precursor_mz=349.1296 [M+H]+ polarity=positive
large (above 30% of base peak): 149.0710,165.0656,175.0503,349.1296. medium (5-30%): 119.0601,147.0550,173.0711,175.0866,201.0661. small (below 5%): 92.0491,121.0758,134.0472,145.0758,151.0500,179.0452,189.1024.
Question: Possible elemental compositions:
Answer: C19H16N4O3 (+0.2 ppm), C14H19F3N4OS (-2.4 ppm), C9H25N4O6PS (-2.6 ppm), C16H17FN4O4 (-3.0 ppm), C14H16F4N4O2 (+4.0 ppm); 43 CHNOPSFCl formulas within 5 ppm
Question: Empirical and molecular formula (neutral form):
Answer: C19H16N4O3
Question: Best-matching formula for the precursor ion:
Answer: C19H17N4O3+
Question: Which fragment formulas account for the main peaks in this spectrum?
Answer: 201.0661 C11H9N2O2+, 175.0866 C10H11N2O+, 175.0503 C9H7N2O2+, 173.0711 C10H9N2O+, 149.0710 C8H9N2O+, 147.0550 C8H7N2O+, 145.0758 C9H9N2+, 119.0601 C7H7N2+
Question: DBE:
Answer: 14
Question: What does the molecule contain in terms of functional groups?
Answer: amide; benzene ring; imidazole
Question: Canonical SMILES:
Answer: c1(NC(=O)c2ccc3[nH]c(=O)n(C)c3c2)ccc(C)c(-c2ncco2)c1
Question: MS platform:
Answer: Orbitrap ID-X
Question: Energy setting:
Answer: merged NCE 20/30/60
